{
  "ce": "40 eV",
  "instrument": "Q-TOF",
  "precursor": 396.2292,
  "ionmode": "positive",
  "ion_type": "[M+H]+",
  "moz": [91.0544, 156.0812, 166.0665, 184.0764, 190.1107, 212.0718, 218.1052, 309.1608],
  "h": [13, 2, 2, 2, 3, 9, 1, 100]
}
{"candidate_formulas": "C23H29N3O3 (+2.6 ppm), C21H26FN7 (-3.7 ppm), C23H29F4N (-4.3 ppm); 53 CHNOPSFCl formulas within 10 ppm", "formula": "C23H29N3O3", "neutral_losses": "C4H9NO (morpholine) to 309.1608", "diagnostic_ions": "91.0544 = benzyl/tropylium", "smiles": "O=C(c1ccnc(OCc2ccccc2)c1)N1CCCCC1CN1CCOCC1", "name": "4-({1-[2-(benzyloxy)pyridine-4-carbonyl]piperidin-2-yl}methyl)morpholine"}
